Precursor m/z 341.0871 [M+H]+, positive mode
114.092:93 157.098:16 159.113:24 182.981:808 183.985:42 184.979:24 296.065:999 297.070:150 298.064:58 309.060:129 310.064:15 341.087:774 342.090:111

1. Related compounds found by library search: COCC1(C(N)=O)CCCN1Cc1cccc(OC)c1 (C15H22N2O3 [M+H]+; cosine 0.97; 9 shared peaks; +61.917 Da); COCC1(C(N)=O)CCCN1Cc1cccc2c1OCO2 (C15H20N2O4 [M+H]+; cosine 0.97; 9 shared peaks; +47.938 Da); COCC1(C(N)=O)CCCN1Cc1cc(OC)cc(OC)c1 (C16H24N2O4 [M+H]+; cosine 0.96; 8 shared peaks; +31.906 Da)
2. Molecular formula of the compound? C15H21BrN2O2
3. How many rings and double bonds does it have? 6
4. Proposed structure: COCC1(C(N)=O)CCCN1Cc1ccc(C)cc1Br
5. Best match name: 1-[(2-bromo-4-methylphenyl)methyl]-2-(methoxymethyl)pyrrolidine-2-carboxamide
6. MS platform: Bruker timsTOF Pro 2
7. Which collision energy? 20 eV
